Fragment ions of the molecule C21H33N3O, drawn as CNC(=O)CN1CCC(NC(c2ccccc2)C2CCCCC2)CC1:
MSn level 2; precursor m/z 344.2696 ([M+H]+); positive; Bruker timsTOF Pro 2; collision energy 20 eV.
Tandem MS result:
ABUNDANT (> 30 %) | 172.145 [C8H18N3O+] / 173.133 [C13H17+] / 344.271 [C21H34N3O+]
LESS ABUNDANT (5–30 %) | 91.055 [C7H7+] / 95.086 [C7H11+] / 105.070 [C8H9+] / 155.119 [C8H15N2O+]
LOW ABUNDANCE (≤ 5 %) | 81.071 [C6H9+]
